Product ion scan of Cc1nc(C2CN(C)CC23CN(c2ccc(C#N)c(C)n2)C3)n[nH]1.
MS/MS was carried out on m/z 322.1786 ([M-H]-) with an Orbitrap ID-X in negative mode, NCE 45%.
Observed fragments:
   peak_mz     Height assignment
================================
   91.0298       0.07    C5H3N2-
  108.0565       0.11    C5H6N3-
  132.0566       1.00    C7H6N3-
  146.0722       0.03    C8H8N3-
  149.0957       0.02   C8H11N3-
  150.1035       0.04   C8H12N3-
  161.0832       0.03    C8H9N4-
  177.1146       0.17   C9H13N4-
  322.1802       0.05
